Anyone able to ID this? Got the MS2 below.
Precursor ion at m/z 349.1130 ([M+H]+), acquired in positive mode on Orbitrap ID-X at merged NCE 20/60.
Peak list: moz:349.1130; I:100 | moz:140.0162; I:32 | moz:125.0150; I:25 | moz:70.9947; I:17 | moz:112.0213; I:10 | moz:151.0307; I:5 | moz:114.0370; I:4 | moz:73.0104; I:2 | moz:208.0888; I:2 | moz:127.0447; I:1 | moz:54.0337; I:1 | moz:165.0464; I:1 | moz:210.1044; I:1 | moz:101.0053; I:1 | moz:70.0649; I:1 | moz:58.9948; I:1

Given [M+H]+, one obtains M = 349.1130 - 1.0073 = 348.1057 Da.
Elemental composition C18H21ClN2OS (-1.7 ppm, RDBE 9), picked from 48 formulas within 5 ppm.
Peak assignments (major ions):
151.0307 C9H8Cl+, loss of C9H14N2OS
140.0162 C6H6NOS+, loss of C12H16ClN
125.0150 C7H6Cl+, loss of C11H16N2OS; chlorobenzyl
114.0370 C5H8NS+, loss of C13H14ClNO
112.0213 C5H6NS+, loss of C13H16ClNO
Structure: Cc1nc(C)c(C(=O)N2CCCCC(c3ccc(Cl)cc3)C2)s1 (C18H21ClN2OS).
